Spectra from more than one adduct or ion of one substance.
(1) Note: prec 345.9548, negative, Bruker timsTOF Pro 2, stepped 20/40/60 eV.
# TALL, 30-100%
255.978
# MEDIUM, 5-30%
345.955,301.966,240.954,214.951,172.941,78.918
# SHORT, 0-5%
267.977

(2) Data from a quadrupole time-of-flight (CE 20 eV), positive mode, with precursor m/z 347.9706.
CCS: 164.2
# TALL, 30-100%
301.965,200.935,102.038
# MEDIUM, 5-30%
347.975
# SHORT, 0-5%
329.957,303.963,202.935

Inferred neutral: 346.9621 from 345.9548 as [M-H]-, 346.9633 from 347.9706 as [M+H]+
Question: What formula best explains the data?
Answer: C12H11BrFNO3S
Question: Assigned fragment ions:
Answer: from the [M+H]+ precursor, 301.965 C11H10BrFNOS+, 200.935 C7H3BrFO+, 102.038 C4H8NS+
Question: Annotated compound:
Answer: 3-(4-bromo-3-fluorobenzamido)thiolane-3-carboxylic acid
Question: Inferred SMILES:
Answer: O=C(NC1(C(=O)O)CCSC1)c1ccc(Br)c(F)c1
